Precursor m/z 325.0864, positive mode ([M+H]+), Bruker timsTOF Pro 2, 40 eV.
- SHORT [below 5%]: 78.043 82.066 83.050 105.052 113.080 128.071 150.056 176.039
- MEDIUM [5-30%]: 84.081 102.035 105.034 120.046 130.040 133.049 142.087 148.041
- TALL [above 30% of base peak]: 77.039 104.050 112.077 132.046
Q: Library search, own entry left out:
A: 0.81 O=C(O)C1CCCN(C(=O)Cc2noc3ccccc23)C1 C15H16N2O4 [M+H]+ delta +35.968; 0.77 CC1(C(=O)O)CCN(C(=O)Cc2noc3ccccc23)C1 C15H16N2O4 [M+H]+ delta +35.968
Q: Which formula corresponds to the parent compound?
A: C14H16N2O5S
Q: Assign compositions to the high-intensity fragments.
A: 132.046 C8H6NO+; 112.077 C6H10NO+; 77.039 C6H5+
Q: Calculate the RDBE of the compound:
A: 8
Q: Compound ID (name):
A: rac-(3R,4R)-1-[(1,2-benzoxazol-3-yl)methanesulfonyl]-4-methylpyrrolidine-3-carboxylic acid
Q: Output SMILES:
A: CC1CN(S(=O)(=O)Cc2noc3ccccc23)CC1C(=O)O
